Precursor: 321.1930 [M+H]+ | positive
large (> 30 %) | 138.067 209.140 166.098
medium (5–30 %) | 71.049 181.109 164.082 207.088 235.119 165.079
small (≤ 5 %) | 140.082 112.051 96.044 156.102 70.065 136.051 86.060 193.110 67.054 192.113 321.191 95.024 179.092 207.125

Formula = C16H24N4O3
Fragments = 209.140 C10H17N4O+; 181.109 C8H13N4O+; 166.098 C8H12N3O+; 138.067 C6H8N3O+; 71.049 C4H7O+
Smiles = C1CCC(CC(=O)N2CCN(c3nccc(OCC)n3)CC2)O1
Name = 1-[4-(4-ethoxypyrimidin-2-yl)piperazin-1-yl]-2-(oxolan-2-yl)ethan-1-one
Instrument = Bruker timsTOF Pro 2
Collision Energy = 40 eV
Ccs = 170.3
